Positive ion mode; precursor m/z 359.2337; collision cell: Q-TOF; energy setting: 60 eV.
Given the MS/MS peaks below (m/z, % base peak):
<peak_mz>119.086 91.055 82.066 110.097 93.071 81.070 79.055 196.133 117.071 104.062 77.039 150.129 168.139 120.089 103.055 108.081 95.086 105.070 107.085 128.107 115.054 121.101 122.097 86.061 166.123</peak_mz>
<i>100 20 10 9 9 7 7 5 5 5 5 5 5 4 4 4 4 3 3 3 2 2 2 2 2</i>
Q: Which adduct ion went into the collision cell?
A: [M+H]+
Q: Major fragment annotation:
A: 119.086 C9H11+; 110.097 C7H12N+; 93.071 C7H9+; 91.055 C7H7+; 82.066 C5H8N+
Q: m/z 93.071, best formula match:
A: C7H9+
Q: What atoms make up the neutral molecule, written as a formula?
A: C21H30N2O3
Q: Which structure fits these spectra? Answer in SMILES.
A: Cc1cc(C)cc(CC(=O)N2CCC(CC3OCCC3C(N)=O)CC2)c1
